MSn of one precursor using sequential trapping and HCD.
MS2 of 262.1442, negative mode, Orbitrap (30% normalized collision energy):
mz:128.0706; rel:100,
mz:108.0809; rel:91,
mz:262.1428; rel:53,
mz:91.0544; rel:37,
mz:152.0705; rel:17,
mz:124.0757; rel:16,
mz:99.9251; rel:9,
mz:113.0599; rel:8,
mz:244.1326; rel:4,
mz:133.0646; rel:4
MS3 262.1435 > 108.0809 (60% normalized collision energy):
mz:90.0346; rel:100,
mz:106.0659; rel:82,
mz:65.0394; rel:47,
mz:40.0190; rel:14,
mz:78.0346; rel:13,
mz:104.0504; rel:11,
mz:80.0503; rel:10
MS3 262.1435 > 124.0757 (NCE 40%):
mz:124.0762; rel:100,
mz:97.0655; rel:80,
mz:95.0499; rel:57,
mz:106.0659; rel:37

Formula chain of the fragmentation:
C15H20NO3- -(C8H10O3)-> C7H10N-
Question: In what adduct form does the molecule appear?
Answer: [M-H]-
Question: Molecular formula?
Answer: C15H21NO3
Question: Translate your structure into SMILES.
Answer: O=C(O)C1(NC(CO)Cc2ccccc2)CCCC1
